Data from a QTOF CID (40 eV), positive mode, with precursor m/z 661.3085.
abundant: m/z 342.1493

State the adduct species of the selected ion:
[2M+Na]+
Suggest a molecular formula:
C15H23F2NO4
